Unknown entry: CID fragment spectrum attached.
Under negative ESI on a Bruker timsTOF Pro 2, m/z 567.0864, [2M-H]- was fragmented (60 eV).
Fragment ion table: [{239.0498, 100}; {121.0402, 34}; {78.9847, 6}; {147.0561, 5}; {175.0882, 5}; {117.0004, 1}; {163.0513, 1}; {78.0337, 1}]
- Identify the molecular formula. C11H12N2O5S
- Putative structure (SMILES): O=C(O)c1cccc(C(=O)NC2CCS(=O)(=O)C2)n1
